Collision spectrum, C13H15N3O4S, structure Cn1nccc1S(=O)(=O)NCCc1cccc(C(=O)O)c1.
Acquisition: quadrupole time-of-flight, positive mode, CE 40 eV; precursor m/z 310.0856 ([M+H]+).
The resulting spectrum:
- dominant [>30%]: 103.055, 105.070, 118.066, 130.066, 131.050, 132.082, 145.007, 158.084, 171.092, 184.088, 185.095, 292.076
Collision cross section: 159.2
